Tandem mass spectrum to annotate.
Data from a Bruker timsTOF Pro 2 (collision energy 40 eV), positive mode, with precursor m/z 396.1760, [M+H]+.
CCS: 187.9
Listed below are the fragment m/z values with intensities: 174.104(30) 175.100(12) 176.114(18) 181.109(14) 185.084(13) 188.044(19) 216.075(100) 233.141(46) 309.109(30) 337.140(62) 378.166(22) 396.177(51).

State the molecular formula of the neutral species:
C17H20F3N7O
Predicted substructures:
amide, pyrrolidine, pyrimidine, trifluoromethyl
Structure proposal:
CNC(=O)c1nc(C)c(C)c(N2CCC(Nc3nccc(C(F)(F)F)n3)C2)n1
Proper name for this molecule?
N,4,5-trimethyl-6-[(3R)-3-{[4-(trifluoromethyl)pyrimidin-2-yl]amino}pyrrolidin-1-yl]pyrimidine-2-carboxamide
